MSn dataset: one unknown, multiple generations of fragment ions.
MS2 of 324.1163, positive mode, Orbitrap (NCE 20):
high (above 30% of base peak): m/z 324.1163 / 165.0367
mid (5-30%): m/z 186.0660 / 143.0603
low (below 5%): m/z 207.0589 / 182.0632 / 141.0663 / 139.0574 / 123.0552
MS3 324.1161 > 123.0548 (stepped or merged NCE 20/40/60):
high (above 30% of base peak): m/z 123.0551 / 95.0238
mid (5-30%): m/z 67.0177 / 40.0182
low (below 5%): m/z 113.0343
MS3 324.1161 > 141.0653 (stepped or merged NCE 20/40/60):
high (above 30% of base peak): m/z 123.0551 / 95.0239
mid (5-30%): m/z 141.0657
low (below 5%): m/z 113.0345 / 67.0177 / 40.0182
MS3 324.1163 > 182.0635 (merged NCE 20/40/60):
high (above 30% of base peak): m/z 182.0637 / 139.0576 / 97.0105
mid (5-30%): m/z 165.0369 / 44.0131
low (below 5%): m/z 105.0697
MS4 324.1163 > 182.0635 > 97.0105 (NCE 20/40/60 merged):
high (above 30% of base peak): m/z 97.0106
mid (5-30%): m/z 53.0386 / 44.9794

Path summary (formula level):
C18H18N3OS+ -(C9H6N2)-> C9H12NOS+ -(C4H7NO)-> C5H5S+
Adduct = [M+H]+
Formula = C18H17N3OS
Smiles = O=C(NN=Cc1c[nH]c2ccccc12)c1csc2c1CCCC2
